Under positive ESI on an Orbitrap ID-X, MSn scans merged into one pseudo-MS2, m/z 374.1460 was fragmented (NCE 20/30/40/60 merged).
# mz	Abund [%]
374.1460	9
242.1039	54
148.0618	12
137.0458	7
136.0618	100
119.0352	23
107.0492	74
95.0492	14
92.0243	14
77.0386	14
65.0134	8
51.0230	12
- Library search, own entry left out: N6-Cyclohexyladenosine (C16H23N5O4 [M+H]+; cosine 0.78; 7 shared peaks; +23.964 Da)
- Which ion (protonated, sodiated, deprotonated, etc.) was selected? [M+H]+
- Neutral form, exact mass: 373.1386
- Identify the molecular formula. C17H19N5O5
- Do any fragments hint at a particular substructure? 136.0618 = protonated adenine; 107.0492 = hydroxybenzyl; 77.0386 = phenyl
- Unsaturation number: 11
- What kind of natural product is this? Carbohydrates / Nucleosides / Purine nucleos(t)ides
- Structural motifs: phenol; alcohol; benzene ring; imidazole; pyrimidine
- Report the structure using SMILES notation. OCC1OC(n2cnc3c(NCc4ccc(O)cc4)ncnc32)C(O)C1O
- Molecule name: N6-(4-Hydroxybenzyl)-adenosine
- Found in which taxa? Solanum lycopersicum, Gastrodia elata
